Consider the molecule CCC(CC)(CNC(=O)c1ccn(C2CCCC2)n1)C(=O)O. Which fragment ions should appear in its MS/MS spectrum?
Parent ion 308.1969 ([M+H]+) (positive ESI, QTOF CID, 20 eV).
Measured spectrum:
intense [> 30 %]:
163.0874 180.1140 192.1140 262.1920 290.1869
moderate [5–30 %]:
308.1973
CCS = 176.4
